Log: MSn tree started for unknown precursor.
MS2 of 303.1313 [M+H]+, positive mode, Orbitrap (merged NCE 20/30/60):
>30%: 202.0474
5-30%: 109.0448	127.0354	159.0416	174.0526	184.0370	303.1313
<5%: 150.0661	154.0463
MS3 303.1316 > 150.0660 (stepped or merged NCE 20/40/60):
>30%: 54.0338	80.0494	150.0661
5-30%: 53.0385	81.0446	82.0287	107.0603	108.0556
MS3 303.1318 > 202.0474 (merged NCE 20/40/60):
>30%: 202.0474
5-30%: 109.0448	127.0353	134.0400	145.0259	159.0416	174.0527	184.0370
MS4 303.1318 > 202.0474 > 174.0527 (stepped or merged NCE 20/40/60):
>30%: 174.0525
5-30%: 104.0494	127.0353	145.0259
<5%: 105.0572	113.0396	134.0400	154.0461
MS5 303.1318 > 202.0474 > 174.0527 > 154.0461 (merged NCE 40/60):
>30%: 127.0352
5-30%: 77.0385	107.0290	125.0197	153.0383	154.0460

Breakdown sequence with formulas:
C14H18F3N2O2+ -(C5H11NO)-> C9H7F3NO+ -(CO)-> C8H7F3N+ -(FH)-> C8H6F2N+
Suggest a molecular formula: C14H17F3N2O2. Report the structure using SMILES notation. N(C)c1ccc(C(F)(F)F)cc1C(=O)NC1(C)CCOC1.
